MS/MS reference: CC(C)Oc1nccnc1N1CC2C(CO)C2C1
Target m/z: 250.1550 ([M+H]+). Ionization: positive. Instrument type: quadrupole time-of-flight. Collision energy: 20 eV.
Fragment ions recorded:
<pre>
mz 250.1554 intens 0.20
mz 208.1085 intens 1.00
mz 190.0981 intens 0.06
mz 154.0983 intens 0.03
mz 124.0511 intens 0.05
mz 112.0511 intens 0.30
mz 97.0656 intens 0.07
mz 79.0546 intens 0.05
mz 67.0549 intens 0.03
</pre>
CCS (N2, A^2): 159.7
